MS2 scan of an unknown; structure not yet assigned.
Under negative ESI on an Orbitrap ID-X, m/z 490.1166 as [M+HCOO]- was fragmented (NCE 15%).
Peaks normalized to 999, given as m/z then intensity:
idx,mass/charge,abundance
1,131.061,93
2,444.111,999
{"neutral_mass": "445.1185", "formula": "C20H21Cl2N7O", "smiles": "Cc1ccc(-n2nnnc2CN2CCN(C(=O)Nc3ccc(Cl)c(Cl)c3)CC2)cc1"}
